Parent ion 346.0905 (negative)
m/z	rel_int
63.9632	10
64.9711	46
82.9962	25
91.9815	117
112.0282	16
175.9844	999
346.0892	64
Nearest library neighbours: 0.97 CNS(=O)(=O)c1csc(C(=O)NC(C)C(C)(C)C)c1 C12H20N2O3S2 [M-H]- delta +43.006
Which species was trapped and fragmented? [M-H]-
Candidate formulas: C13H21N3O4S2 (+1.2 ppm), C13H14ClN9O (-9.2 ppm), C11H20F2NO7P (+9.3 ppm), C16H23ClFNS2 (+9.6 ppm), C10H17N7O5S (-9.8 ppm); 85 CHNOPSFCl formulas within 10 ppm
From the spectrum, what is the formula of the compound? C13H21N3O4S2
What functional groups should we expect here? amide, methoxy, tertiary amine, sulfonamide, pyrrolidine, thiophene
Structure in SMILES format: CNS(=O)(=O)c1csc(C(=O)NC2CCN(CCOC)C2)c1
Instrument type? Bruker timsTOF Pro 2
CE: stepped 20/40/60 eV
Collision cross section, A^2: 185.4
